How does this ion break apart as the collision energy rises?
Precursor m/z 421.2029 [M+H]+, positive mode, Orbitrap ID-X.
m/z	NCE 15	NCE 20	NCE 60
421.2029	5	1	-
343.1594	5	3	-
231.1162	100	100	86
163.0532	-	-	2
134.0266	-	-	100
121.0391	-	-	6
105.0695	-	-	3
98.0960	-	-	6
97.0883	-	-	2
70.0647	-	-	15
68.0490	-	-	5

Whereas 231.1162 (C10H19N2O2S+) is the most intense fragment under gentle conditions, 134.0266 (C4H8NO2S+) prevails under harsh ones.
Q: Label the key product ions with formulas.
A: 231.1162 C10H19N2O2S+, 134.0266 C4H8NO2S+, 70.0647 C4H8N+
Q: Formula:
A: C19H28N6O3S
Q: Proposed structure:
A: Cc1cc(C)n(-c2cc(OCC3CCN(S(=O)(=O)N4CCCC4)CC3)ncn2)n1
